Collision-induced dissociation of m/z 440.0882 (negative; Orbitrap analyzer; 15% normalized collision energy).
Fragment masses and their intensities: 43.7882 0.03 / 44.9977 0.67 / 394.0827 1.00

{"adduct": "[M+HCOO]-", "formula": "C20H17ClF3NO2", "smiles": "O=C(NC1CCOC1c1ccc(Cl)c(F)c1)C1CC1c1c(F)cccc1F"}
